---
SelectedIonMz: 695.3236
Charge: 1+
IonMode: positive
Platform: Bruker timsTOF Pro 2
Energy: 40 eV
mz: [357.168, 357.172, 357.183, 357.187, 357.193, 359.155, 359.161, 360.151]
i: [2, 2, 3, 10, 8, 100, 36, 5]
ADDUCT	[2M+Na]+
FORMULA	C17H24N2O5
SMILES	COc1ccc(OCCNC(=O)N2CCC(C)(C(=O)O)CC2)cc1
